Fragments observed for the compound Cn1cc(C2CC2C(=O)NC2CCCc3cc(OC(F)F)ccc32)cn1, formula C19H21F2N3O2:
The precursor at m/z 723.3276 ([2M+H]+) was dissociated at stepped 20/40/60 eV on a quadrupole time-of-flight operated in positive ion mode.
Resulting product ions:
121.077:3 197.076:13 294.162:5 342.161:16[C19H21FN3O2+] 362.167:100[C19H22F2N3O2+]
Ion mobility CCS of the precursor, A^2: 266.7
